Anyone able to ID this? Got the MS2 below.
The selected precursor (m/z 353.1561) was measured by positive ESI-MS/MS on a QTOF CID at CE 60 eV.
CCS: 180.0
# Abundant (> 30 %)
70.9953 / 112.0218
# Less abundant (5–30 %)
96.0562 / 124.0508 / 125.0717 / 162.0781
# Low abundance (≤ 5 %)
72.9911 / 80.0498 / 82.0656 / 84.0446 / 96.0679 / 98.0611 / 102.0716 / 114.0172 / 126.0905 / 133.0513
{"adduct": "[M+H]+", "fragments": "133.0513 C6H5N4+, 126.0905 C7H12NO+, 125.0717 C6H9N2O+, 124.0508 C5H6N3O+, 112.0218 C5H6NS+, 102.0716 C5H9FN+, 96.0562 C4H6N3+, 82.0656 C5H8N+", "formula": "C15H21FN6OS", "groups": "amide; tertiary amine; pyrrolidine; thiazole", "smiles": "Cc1nc(CN2CC(F)CC2CNC(=O)CCc2nnc[nH]2)cs1"}
